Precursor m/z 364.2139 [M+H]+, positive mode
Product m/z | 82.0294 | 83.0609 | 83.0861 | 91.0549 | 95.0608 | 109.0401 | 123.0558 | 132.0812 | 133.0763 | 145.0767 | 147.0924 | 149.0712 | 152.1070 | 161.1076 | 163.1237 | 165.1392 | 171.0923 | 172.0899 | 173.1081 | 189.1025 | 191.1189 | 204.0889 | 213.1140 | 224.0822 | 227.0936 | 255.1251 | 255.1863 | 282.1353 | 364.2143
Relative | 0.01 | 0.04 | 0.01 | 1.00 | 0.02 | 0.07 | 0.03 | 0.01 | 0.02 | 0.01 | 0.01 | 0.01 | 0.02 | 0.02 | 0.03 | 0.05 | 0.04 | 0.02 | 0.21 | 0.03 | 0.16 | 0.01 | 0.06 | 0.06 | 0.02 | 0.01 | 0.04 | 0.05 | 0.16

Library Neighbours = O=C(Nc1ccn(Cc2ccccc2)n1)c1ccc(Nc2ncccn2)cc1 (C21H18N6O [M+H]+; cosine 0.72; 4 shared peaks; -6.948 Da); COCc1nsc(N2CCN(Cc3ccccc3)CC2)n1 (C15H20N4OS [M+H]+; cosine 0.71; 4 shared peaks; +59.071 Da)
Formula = C21H25N5O
Precursor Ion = C21H26N5O+
Fragments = 191.1189 C11H15N2O+, 173.1081 C11H13N2+, 165.1392 C10H17N2+, 109.0401 C5H5N2O+, 91.0549 C7H7+
Groups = amide; benzene ring; pyrazole
Name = N-(1-benzyl-1H-pyrazol-4-yl)-3-cyclohexyl-1-methyl-1H-pyrazole-4-carboxamide
Smiles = C(=O)(Nc1cnn(Cc2ccccc2)c1)c1cn(C)nc1C1CCCCC1
Instrument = Bruker timsTOF Pro 2
Collision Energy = 40 eV
Ccs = 200.2
